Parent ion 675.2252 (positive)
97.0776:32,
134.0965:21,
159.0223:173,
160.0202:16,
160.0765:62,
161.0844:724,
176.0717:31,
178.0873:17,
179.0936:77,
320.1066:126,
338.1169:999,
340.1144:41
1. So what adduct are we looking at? [2M+H]+
2. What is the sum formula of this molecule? C15H19N3O4S
3. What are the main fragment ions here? 338.1169 C15H20N3O4S+, 320.1066 C15H18N3O3S+, 160.0765 C10H10NO+, 159.0223 C5H7N2O2S+, 97.0776 C5H9N2+
4. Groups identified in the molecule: carboxylic acid; aniline nitrogen; sulfonamide; benzene ring; pyrazole
5. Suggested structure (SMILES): Cc1c(S(=O)(=O)N(C)c2cccc(CCC(=O)O)c2)cnn1C
6. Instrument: Bruker timsTOF Pro 2
7. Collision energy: 20/40/60 eV combined
8. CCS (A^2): 232.0
